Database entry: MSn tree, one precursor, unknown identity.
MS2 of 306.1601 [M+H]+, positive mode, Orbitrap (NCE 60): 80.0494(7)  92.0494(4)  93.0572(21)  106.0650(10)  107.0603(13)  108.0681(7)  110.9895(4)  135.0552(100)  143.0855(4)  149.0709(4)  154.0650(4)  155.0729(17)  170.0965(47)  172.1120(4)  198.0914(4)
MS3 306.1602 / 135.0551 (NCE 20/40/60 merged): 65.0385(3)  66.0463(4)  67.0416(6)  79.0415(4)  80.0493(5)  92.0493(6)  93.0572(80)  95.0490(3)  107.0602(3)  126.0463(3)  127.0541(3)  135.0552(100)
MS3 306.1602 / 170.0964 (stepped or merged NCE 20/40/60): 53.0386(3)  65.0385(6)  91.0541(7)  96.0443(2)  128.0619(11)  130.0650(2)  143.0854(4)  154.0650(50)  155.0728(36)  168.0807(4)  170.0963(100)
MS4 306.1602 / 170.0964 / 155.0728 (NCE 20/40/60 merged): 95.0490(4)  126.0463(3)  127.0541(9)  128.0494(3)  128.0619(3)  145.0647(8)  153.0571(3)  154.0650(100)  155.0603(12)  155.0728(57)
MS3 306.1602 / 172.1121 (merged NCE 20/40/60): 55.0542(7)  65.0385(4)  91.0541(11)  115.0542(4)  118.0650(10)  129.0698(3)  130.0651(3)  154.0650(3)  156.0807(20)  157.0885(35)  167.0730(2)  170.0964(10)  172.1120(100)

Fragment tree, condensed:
C19H20N3O+, minus C12H13N gives C7H7N2O+
C19H20N3O+, minus C7H8N2O gives C12H12N+, minus CH3 gives C11H9N+
C19H20N3O+, minus C7H6N2O gives C12H14N+
Formula	C19H19N3O
Name	2-[1-(4-METHYLPHENYL)-1H-PYRROL-2-YL]-N-[(PYRIDIN-4-YL)METHYL]ACETAMIDE
Smiles	Cc1ccc(-n2cccc2CC(=O)NCc2ccncc2)cc1
